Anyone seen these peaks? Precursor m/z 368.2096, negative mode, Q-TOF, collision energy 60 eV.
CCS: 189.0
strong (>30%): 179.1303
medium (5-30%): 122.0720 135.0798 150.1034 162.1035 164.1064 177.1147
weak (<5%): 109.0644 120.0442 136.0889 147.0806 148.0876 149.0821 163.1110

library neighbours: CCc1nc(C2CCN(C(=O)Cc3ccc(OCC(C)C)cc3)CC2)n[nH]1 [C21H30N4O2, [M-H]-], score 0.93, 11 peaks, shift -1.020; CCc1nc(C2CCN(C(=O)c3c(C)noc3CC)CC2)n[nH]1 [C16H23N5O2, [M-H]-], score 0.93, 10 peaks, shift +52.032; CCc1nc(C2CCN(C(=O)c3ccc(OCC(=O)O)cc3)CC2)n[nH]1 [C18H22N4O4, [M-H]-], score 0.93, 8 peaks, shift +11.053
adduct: [M-H]-
formula: C20H27N5O2
precursor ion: C20H26N5O2-
groups: amide; benzene ring; piperidine
smiles: C(=O)(NC(C)CC(=O)N1CCC(c2n[nH]c(CC)n2)CC1)c1ccccc1
